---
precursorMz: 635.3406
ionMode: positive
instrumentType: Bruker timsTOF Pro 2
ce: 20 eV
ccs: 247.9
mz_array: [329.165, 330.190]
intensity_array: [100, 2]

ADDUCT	[2M+Na]+
FORMULA	C14H24F2N2O3
